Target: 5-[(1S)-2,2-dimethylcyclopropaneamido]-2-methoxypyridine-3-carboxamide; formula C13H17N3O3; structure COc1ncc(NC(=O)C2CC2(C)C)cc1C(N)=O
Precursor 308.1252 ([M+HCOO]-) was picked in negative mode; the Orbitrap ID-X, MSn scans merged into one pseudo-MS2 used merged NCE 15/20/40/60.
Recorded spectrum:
# major
151.039 247.096 262.120
# moderate
41.998 44.998 108.033 135.020 166.062 178.026
